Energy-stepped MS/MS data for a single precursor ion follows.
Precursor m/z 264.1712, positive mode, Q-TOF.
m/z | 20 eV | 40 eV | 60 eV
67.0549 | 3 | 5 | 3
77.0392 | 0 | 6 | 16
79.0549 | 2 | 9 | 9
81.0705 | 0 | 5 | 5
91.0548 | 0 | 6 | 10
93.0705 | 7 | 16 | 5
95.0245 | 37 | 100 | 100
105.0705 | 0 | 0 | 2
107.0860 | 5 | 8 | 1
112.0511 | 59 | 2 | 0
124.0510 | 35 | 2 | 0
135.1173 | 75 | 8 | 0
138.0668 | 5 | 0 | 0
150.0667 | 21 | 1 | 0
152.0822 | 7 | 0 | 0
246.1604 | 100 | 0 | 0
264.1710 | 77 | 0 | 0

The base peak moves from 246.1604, C14H20N3O+, at the lowest energy to 95.0245, C4H3N2O+, at the highest.
{"adduct": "[M+H]+", "formula": "C14H21N3O2", "smiles": "O=C(NCC1CCC2(CCCCC2)O1)c1cc[nH]n1"}
